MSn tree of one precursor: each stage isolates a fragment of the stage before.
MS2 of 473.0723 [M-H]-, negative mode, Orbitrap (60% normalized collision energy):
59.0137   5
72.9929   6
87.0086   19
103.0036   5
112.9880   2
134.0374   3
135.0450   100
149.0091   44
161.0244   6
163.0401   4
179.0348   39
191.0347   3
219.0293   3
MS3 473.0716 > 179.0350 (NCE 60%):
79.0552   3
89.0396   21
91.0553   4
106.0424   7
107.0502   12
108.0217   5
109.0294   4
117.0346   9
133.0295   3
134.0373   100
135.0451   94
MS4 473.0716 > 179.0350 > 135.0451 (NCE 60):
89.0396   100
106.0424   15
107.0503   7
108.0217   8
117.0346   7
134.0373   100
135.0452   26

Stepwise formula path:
C22H17O12- -(C13H10O8)-> C9H7O4- -(CO2)-> C8H7O2-
Question: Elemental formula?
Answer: C22H18O12
Question: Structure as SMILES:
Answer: c1(O)ccc(C=CC(=O)OC(C(=O)O)C(OC(=O)C=Cc2ccc(O)c(O)c2)C(=O)O)cc1O
Question: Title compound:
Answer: Chicoric acid
Question: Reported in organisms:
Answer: Echinacea purpurea, Echinacea pallida and 6 more
